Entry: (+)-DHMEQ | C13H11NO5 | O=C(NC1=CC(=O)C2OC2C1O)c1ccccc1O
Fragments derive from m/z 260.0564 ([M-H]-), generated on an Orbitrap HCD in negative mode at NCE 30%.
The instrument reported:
major (> 30 %)	136.040 [C7H6NO2-] / 140.035 [C6H6NO3-] / 137.024 [C7H5O3-] / 122.024 [C6H4NO2-] / 123.008 [C6H3O3-] / 93.034 [C6H5O-]
moderate (5–30 %)	118.029 [C7H4NO-] / 95.013 [C5H3O2-]
